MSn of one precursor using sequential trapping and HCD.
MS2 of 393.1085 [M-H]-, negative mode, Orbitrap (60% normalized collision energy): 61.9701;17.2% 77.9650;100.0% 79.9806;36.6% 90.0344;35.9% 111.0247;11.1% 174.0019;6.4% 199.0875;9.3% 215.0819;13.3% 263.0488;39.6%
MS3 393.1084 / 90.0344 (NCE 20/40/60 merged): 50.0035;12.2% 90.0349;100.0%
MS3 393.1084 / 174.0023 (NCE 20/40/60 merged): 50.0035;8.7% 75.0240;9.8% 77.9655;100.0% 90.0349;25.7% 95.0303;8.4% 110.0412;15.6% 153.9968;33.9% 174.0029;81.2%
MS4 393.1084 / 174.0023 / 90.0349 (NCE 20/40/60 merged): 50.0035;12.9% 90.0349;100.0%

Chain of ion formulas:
C19H19F2N2O3S-, minus C13H15F2NO3S gives C6H4N-
- Empirical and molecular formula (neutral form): C19H20F2N2O3S
- Structure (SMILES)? NS(=O)(=O)c1cc(C(=O)N2CCCCC2Cc2ccc(F)cc2)ccc1F
